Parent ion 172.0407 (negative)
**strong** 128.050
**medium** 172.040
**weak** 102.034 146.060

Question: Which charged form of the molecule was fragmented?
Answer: [M-H]-
Question: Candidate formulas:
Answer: C10H7NO2 (+1.7 ppm), C5H10F3NS (-3.6 ppm), C7H8FNO3 (-4.9 ppm)
Question: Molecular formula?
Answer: C10H7NO2
Question: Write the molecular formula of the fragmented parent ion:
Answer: C10H6NO2-
Question: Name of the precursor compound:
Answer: 8-Cyanobicyclo[4.2.0]octa-1(6),2,4-triene-2-carboxylic acid
Question: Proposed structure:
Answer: N#CC1Cc2cccc(C(=O)O)c21
Question: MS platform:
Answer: Orbitrap ID-X
Question: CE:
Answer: 20% (normalized)
